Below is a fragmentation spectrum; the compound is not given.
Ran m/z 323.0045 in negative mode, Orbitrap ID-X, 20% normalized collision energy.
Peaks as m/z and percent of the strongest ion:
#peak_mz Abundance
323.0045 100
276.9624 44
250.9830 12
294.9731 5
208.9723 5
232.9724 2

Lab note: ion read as [M-H]-, so M = 323.0045 + 1.0073 = 324.0118 Da.
The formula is C13H13BrN2O3 (+2.5 ppm, RDBE 8).
Peak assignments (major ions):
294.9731 C11H8BrN2O3-, loss of ethylene (C2H4)
276.9624 C11H6BrN2O2-, loss of ethanol (C2H6O)
250.9830 C10H8BrN2O-, loss of C3H4O2
208.9723 C8H6BrN2-, loss of C5H6O3
Bond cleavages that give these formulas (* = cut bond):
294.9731 *OC(=O)c1[nH]c2ccc(Br)cc2c1NC(C)=O
276.9624 *C(=O)c1[nH]c2ccc(Br)cc2c1NC(C)=O
250.9830 *c1[nH]c2ccc(Br)cc2c1NC(C)=O
208.9723 *Nc1c(*)[nH]c2ccc(Br)cc12
Formula C13H13BrN2O3 - structure CCOC(=O)c1[nH]c2ccc(Br)cc2c1NC(C)=O.
